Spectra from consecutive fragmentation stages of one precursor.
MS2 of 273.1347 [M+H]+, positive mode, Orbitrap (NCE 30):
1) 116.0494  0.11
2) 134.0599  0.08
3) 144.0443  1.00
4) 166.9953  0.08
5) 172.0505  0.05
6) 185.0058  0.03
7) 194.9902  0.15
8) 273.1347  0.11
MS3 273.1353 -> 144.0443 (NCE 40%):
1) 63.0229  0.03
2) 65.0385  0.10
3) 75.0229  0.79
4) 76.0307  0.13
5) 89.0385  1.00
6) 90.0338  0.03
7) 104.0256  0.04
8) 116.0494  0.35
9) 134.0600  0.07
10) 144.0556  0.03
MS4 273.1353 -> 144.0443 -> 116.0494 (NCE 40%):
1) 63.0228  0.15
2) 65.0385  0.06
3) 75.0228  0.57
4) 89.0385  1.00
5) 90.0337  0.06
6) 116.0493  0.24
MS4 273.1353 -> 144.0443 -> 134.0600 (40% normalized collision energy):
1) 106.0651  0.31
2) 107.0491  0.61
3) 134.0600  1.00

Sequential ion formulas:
C14H17N4O2+ -(C5H11N3O)-> C9H6NO+ -(CO)-> C8H6N+
Which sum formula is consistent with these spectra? C14H16N4O2
What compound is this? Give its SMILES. COC1CCN(C(=O)c2cccc(-n3ccnn3)c2)C1
